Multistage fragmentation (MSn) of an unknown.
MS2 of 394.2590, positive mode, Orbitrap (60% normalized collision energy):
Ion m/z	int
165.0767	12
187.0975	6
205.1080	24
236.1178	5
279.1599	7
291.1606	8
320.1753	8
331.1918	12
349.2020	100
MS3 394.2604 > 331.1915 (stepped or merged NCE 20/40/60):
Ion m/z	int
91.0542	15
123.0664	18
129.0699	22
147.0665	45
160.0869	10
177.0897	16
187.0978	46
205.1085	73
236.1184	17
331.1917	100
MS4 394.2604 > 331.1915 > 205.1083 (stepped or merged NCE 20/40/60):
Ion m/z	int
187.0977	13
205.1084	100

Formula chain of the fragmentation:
C23H32N5O+ -(C2H9NO)-> C21H23N4+
Note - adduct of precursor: [M+H]+
Determine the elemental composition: C23H31N5O
Structure, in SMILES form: CN(C)CC1CC(O)CN1c1cc(N2CCC(=Cc3ccccc3)CC2)ncn1
